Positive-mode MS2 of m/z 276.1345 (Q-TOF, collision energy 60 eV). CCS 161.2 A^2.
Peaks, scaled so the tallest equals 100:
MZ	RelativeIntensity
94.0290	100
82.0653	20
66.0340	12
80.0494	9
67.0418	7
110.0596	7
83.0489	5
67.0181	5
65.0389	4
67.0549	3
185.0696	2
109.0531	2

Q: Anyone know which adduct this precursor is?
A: [M+H]+
Q: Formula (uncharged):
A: C14H17N3O3
Q: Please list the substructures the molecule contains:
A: amide; phenol; tertiary amine; pyridine; furan
Q: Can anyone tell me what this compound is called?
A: N-[2-(dimethylamino)-2-(furan-2-yl)ethyl]-3-hydroxypyridine-2-carboxamide
Q: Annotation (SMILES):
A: CN(C)C(CNC(=O)c1ncccc1O)c1ccco1
